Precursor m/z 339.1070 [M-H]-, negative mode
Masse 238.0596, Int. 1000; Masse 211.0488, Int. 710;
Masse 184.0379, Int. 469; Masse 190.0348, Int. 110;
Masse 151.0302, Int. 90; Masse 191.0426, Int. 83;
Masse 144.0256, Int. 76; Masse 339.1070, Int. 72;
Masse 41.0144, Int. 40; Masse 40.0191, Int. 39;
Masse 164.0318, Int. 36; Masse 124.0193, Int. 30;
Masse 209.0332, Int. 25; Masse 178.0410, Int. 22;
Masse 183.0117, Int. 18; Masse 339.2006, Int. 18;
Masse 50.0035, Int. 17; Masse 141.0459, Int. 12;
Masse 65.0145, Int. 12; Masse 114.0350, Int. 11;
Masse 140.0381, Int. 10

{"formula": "C15H15F3N4O2", "precursor_ion": "C15H14F3N4O2-", "fragments": "238.0596 C11H7F3N3-, 151.0302 C10H3N2-, 41.0144 CHN2-, 40.0191 C2H2N-", "smiles": "CC(CO)NC(=O)Nc1cnc(-c2cccc(C(F)(F)F)c2)cn1", "instrument": "Orbitrap ID-X, MSn scans merged into one pseudo-MS2", "collision_energy": "stepped or merged NCE 15/20/30/40/60"}
